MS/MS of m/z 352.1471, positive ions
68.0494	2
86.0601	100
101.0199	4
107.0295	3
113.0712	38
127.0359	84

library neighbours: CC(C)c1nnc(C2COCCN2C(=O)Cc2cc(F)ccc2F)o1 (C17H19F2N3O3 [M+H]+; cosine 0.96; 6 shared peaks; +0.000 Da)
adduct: [M+H]+
formula: C17H19F2N3O3
fragments: 127.0359 C7H5F2+; 113.0712 C5H9N2O+; 107.0295 C7H4F+; 86.0601 C4H8NO+
rdbe: 9
groups: amide; benzene ring; morpholine; aryl fluoride
smiles: CC(C)c1nnc(C2COCCN2C(=O)Cc2cccc(F)c2F)o1
instrument: Bruker timsTOF Pro 2
collision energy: 60 eV
ccs: 174.9
